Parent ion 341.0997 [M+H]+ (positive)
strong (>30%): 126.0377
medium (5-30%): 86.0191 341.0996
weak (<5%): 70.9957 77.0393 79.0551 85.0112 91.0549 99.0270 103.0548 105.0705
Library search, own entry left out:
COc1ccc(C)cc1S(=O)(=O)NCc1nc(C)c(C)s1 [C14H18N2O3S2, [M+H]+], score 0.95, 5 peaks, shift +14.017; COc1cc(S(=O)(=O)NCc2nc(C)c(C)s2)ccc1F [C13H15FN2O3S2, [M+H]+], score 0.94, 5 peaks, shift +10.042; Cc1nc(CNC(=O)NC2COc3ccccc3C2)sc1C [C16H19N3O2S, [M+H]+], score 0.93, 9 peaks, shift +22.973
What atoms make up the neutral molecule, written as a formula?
C15H20N2O3S2
Canonical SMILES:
COc1c(C)cc(S(=O)(=O)NCc2nc(C)c(C)s2)cc1C
Instrument:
Bruker timsTOF Pro 2
Which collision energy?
stepped 20/40/60 eV
Collision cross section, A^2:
183.8
